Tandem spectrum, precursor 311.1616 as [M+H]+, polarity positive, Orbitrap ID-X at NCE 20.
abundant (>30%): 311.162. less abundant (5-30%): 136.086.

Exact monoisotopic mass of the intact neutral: 310.1542. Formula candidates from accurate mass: C16H18N6O (+0.4 ppm), C13H27O6P (-0.7 ppm), C16H26N2S2 (+1.9 ppm), C14H28FO2PS (+3.7 ppm); 18 CHNOPSFCl formulas within 5 ppm. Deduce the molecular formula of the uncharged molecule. C16H18N6O. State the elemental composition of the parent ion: C16H19N6O+. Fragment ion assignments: 136.086 C7H10N3+. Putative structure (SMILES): n1cncc(C)c1N1CCN(c2cccc3[nH]c(=O)[nH]c23)CC1.
